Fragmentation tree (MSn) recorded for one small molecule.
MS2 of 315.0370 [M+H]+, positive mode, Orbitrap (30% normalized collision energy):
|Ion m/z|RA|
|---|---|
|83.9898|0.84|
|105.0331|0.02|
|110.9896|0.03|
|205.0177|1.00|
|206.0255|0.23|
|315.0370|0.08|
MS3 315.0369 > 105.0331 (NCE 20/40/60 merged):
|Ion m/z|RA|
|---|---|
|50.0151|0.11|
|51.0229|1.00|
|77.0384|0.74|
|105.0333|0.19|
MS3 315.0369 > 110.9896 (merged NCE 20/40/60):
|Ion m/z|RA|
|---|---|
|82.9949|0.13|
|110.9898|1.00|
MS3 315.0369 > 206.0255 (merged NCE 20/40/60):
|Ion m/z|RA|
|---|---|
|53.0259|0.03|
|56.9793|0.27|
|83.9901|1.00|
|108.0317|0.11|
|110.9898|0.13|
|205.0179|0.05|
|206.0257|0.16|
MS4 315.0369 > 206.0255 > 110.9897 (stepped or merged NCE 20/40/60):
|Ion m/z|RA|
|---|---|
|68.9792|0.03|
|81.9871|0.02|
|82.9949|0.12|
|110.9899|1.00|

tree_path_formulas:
C14H11N4OS2+ -(C6H5S)-> C8H6N4OS+
Formula	C14H10N4OS2
Smiles	C(Sc1ccccc1)c1nnc2sc(-c3ccco3)nn12
Name	6-(furan-2-yl)-3-(phenylsulfanylmethyl)-[1,2,4]triazolo[3,4-b][1,3,4]thiadiazole
